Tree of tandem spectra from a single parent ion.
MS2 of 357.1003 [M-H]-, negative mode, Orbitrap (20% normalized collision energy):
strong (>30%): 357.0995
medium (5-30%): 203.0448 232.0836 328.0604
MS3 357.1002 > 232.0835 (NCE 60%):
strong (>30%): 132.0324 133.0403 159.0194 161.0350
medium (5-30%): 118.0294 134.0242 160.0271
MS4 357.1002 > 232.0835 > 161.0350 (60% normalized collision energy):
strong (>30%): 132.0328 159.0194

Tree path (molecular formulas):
C19H18ClN2O3- -(C7H6Cl)-> C12H12N2O3-
Give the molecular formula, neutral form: C19H19ClN2O3
What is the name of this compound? N-[1-(3-chlorobenzyl)-5-ethoxy-2-oxo-2,3-dihydro-1H-indol-3-yl]acetamide
Top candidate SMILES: CCOc1ccc2c(c1)C(NC(C)=O)C(=O)N2Cc1cccc(Cl)c1
